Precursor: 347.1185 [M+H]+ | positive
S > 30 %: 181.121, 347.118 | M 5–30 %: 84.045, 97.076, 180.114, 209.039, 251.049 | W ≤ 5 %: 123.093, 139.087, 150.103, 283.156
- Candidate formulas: C11H13F3N8O2 (-0.4 ppm), C12H17F2N6O2P (-1.9 ppm), C16H18N4O3S (+3.6 ppm), C14H20F2N4S2 (+4.3 ppm), C18H16F2N2O3 (-4.8 ppm); 87 CHNOPSFCl formulas within 10 ppm
- Formula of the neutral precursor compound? C16H18N4O3S
- Assigned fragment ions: 251.049 C11H11N2O3S+, 209.039 C9H9N2O2S+, 97.076 C5H9N2+
- Detected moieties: nitrile; sulfonamide; benzene ring; morpholine; pyrazole
- Proposed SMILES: CCn1cc(C2CN(S(=O)(=O)c3ccccc3C#N)CCO2)cn1
- Compound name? 2-{[2-(1-ethyl-1H-pyrazol-4-yl)morpholin-4-yl]sulfonyl}benzonitrile
- Which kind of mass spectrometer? Bruker timsTOF Pro 2
- Which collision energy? 20 eV
- CCS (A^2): 176.8
